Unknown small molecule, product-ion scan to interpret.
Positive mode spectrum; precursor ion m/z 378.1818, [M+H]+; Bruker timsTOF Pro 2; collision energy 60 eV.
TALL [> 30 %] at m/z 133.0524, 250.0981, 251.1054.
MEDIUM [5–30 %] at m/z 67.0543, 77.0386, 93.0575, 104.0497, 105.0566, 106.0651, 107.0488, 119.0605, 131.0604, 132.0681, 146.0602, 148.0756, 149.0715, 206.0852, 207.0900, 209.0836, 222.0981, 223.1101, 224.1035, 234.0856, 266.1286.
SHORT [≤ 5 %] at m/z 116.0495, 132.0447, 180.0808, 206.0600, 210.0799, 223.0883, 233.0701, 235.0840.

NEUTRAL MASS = 377.1739
FORMULA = C22H23N3O3
RDBE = 13
GROUPS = amide, methoxy, benzene ring, pyrazole
SMILES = COc1ccccc1-c1cc(NC(=O)C2CCOCC2)n(-c2ccccc2)n1
NAME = N-[3-(2-methoxyphenyl)-1-phenyl-1H-pyrazol-5-yl]oxane-4-carboxamide
